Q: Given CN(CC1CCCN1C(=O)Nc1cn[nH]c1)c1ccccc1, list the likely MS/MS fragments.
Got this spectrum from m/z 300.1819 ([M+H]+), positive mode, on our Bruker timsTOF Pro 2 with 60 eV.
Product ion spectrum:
S [above 30% of base peak]	84.0806
M [5-30%]	67.0541	82.0398	82.0647	110.0366	120.0796	193.1094
W [below 5%]	94.0392	105.0579	130.0656	132.0798	151.0634	194.1078
CCS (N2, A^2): 175.6
